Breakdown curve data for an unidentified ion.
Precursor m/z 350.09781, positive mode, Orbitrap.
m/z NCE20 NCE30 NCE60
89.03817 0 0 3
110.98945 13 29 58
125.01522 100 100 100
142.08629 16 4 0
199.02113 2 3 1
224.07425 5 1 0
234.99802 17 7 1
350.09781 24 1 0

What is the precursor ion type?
[M+H]+
Identify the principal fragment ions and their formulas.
142.08629 C7H12NO2+; 125.01522 C7H6Cl+; 110.98945 C5H3OS+
Identify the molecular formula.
C18H20ClNO2S
Give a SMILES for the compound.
O=C(c1ccsc1)N1CCC(COCc2ccc(Cl)cc2)CC1
